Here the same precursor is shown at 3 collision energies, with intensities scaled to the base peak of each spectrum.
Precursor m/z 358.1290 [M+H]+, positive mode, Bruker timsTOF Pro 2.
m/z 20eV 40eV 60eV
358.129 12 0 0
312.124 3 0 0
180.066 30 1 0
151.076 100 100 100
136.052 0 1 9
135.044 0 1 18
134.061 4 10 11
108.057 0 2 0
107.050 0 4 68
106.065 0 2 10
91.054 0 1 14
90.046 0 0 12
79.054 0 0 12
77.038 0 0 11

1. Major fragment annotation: 180.066 C9H10NO3+; 151.076 C9H11O2+; 135.044 C8H7O2+; 134.061 C8H8NO+; 107.050 C7H7O+; 106.065 C7H8N+; 91.054 C7H7+; 90.046 C7H6+
2. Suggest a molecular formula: C19H19NO6
3. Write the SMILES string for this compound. C1(C(=O)O)CN(C(=O)Cc2ccc(OC)c(OC)c2)c2ccccc2O1
